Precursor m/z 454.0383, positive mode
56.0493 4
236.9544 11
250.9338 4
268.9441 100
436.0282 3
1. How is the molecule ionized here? [M+H]+
2. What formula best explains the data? C21H16BrN3O4
3. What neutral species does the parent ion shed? H2O (water) to 436.0282
4. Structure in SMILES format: Brc1ccc2oc(=O)c(C(=O)Nc3c(C)n(C)n(-c4ccccc4)c3=O)cc2c1
5. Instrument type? Orbitrap ID-X
6. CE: NCE 45
